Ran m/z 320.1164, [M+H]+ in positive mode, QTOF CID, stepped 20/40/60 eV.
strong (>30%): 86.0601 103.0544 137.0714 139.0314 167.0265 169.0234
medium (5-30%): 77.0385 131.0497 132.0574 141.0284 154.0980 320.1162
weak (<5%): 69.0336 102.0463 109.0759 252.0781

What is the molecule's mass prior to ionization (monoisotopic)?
319.1088
Give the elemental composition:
C16H18ClN3O2
Which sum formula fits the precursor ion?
C16H19ClN3O2+
Top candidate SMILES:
c12c(Cl)cccc1C(NC(=O)CCCn1cccn1)CCO2
